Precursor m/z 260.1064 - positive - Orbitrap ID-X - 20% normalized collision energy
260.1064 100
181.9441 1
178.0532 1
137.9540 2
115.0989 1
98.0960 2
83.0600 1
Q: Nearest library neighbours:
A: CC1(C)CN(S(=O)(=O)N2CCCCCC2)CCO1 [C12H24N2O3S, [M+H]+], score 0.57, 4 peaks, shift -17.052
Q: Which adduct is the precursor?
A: [M+H]+
Q: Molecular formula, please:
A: C10H17N3O3S
Q: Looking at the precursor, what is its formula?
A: C10H18N3O3S+
Q: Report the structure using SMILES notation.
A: CC1CN(S(=O)(=O)c2cn(C)cn2)CCCO1
